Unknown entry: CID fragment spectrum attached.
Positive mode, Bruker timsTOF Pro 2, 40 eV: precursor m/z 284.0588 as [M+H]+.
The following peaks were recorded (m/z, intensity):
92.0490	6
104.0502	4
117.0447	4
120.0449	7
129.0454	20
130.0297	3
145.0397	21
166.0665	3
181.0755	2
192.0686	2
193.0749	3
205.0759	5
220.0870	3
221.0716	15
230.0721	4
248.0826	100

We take [M+H]+, so the intact neutral weighs 284.0588 - 1.0073 = 283.0515 Da.
Exam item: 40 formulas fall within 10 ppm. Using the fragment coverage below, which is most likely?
C15H10ClN3O +1.0 ppm, 98%
C12H11ClFN3O2 -3.0 ppm, 95%
C7H14ClN5O3S +3.3 ppm, 93%
Top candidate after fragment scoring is C15H10ClN3O at +1.0 ppm with RDBE 12.
Here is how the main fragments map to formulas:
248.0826 C15H10N3O+, loss of hydrogen chloride (ClH)
230.0721 C15H8N3+, loss of ClH3O
145.0397 C8H5N2O+, loss of C7H6ClN
129.0454 C8H5N2+, loss of C7H6ClNO
104.0502 C7H6N+, loss of C8H5ClN2O
Product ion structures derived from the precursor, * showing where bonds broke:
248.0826 *C(=Cc1cccnc1)c1nc2ccccc2c(=O)[nH]1
145.0397 *c1nc2ccccc2c(=O)[nH]1
104.0502 *C(*)=Cc1cccnc1
Structure: O=c1[nH]c(C(Cl)=Cc2cccnc2)nc2ccccc12 (C15H10ClN3O).
